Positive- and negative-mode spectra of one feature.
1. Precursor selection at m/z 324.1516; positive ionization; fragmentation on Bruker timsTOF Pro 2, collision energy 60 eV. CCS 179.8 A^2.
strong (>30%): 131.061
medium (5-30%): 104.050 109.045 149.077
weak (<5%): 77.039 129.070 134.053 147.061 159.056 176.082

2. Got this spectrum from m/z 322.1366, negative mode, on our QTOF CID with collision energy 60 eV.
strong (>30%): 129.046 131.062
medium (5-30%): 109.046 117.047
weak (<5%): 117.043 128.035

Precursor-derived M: 323.1443 from 324.1516 as [M+H]+; 323.1439 from 322.1366 as [M-H]-.
1. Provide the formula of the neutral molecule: C19H18FN3O
2. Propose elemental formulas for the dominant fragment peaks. from the [M-H]- precursor, 131.062 C8H7N2-, 129.046 C8H5N2-, 109.046 C7H6F-
3. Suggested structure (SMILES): O=C(Cc1c[nH]c2ncccc12)NC1CCCc2ccc(F)cc21
4. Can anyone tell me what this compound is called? N-[(1S)-7-fluoro-1,2,3,4-tetrahydronaphthalen-1-yl]-2-{1H-pyrrolo[2,3-b]pyridin-3-yl}acetamide
